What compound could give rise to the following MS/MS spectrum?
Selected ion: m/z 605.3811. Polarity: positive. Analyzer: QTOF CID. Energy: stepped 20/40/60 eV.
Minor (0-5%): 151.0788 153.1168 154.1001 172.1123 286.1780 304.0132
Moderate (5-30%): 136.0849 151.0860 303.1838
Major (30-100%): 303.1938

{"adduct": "[2M+H]+", "formula": "C15H22N6O", "smiles": "Cc1nnc2n1CC(NC(=O)c1cc(CC(C)C)n[nH]1)CC2"}
